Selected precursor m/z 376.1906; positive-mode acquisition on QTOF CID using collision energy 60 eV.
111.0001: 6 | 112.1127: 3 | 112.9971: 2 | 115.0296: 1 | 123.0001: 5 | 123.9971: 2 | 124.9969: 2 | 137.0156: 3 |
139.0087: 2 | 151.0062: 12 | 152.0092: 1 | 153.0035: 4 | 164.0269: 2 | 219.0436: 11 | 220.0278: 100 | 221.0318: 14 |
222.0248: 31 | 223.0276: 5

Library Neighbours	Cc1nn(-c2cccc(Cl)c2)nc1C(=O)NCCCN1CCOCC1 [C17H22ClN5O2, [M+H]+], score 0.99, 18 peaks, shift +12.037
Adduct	[M+H]+
Candidate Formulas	C22H27F2NS (+0.3 ppm), C19H26ClN5O (+2.0 ppm), C15H31ClFNO6 (+2.5 ppm), C19H25F4NO2 (+3.1 ppm), C18H27F2NO5 (-6.4 ppm); 66 CHNOPSFCl formulas within 10 ppm
Formula	C19H26ClN5O
Fragments	220.0278 C10H7ClN3O+, 219.0436 C10H8ClN4+, 111.0001 C6H4Cl+
Smiles	Cc1nn(-c2cccc(Cl)c2)nc1C(=O)NCCCN1CCCC(C)C1
